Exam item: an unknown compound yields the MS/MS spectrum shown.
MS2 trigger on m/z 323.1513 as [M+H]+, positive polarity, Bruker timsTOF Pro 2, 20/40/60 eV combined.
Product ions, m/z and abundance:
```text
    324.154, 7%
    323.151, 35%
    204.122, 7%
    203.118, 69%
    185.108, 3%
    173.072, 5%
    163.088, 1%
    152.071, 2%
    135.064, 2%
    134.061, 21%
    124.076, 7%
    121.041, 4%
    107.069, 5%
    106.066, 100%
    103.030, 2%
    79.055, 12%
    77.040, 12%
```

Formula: C18H18N4O2
Smiles: CCc1ccnc(C(=O)N2CCC(Oc3ccc(C#N)cn3)C2)c1
